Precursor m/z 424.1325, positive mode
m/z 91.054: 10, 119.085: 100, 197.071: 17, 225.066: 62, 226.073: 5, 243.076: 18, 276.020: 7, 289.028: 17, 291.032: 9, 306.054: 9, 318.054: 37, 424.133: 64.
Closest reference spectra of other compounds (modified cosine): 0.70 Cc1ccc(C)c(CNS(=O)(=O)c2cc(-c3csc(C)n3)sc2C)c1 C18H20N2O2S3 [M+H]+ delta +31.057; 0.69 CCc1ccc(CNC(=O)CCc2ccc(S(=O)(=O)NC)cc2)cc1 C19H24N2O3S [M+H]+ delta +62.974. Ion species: [M+H]+. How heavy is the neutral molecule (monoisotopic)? 423.1253. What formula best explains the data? C22H21N3O4S. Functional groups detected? lactam, sulfonamide, benzene ring, pyridine. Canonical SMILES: Cc1ccc(CNS(=O)(=O)c2ccc3c(c2)C(=O)N(C)c2ncccc2O3)cc1C. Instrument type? Orbitrap ID-X. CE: merged NCE 20/45/60.
